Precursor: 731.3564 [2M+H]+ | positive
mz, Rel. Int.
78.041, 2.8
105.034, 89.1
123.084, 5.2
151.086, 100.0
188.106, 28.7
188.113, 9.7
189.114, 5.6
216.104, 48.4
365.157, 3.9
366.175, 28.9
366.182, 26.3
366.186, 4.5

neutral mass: 365.1739
formula: C21H23N3O3
fragments: 366.182 C21H24N3O3+; 216.104 C13H14NO2+; 188.106 C12H14NO+; 151.086 C8H11N2O+; 105.034 C7H5O+
diagnostic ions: 105.034 = benzoyl
smiles: CC1CN(C(=O)C2CCN(C(=O)c3ccccc3)CC2)c2cccnc2O1
instrument: Bruker timsTOF Pro 2
collision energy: 60 eV
ccs: 284.1
